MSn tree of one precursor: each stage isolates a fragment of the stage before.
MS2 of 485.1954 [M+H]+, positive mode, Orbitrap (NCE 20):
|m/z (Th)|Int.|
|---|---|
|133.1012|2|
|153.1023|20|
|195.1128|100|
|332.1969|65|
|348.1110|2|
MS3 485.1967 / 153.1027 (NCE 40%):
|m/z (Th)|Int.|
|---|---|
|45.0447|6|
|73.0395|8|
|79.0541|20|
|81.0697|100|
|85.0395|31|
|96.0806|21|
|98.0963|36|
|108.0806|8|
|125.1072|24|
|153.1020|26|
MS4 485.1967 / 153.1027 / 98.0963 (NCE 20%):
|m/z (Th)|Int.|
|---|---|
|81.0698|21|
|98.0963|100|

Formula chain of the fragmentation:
C25H30ClN4O4+, minus C17H17ClN2O3 gives C8H13N2O+, minus C2HNO gives C6H12N+
Proposed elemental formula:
C25H29ClN4O4
Elucidated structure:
CCOc1ccc(NC(=O)CC2C(=O)NC3CCCCC3N2C(=O)Nc2cccc(Cl)c2)cc1
Common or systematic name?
N-(3-chlorophenyl)-2-[2-(4-ethoxyanilino)-2-oxoethyl]-3-oxooctahydro-1(2H)-quinoxalinecarboxamide
